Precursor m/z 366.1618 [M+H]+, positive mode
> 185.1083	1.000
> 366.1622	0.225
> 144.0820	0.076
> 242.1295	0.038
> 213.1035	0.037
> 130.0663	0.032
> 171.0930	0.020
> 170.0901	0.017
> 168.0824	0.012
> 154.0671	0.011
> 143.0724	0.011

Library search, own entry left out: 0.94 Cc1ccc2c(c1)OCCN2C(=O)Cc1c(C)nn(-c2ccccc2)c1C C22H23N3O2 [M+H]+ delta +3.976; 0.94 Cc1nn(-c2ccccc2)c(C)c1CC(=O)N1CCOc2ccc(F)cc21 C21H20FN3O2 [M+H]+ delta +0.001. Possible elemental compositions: C14H25F5NO2P (+0.6 ppm), C21H20FN3O2 (+1.6 ppm), C11H18F3N9O2 (+2.7 ppm), C12H27F3N3O2PS (+8.6 ppm); 73 CHNOPSFCl formulas within 10 ppm. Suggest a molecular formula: C21H20FN3O2. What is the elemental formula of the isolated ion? C21H21FN3O2+. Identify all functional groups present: amide; benzene ring; pyrazole; aryl fluoride. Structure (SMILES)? Cc1nn(-c2ccccc2)c(C)c1CC(=O)N1CCOc2cccc(F)c21. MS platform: Bruker timsTOF Pro 2. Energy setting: 40 eV. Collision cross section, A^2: 188.8.
